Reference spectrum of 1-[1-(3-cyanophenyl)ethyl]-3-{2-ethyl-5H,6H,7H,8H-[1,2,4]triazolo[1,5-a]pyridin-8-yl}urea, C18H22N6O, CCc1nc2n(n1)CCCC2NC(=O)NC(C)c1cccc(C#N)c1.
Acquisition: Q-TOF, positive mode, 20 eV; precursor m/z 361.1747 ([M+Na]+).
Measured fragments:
```text
156.0660 (100) <C8H9N2Na+>
361.1752 (62) <C18H22N6NaO+>
128.0708 (50)
188.1069 (7) <C12H14NO+>
343.1635 (5) <C18H20N6Na+>
206.1154 (2) <C10H14N4O+>
86.0603 (2) <C4H8NO+>
```
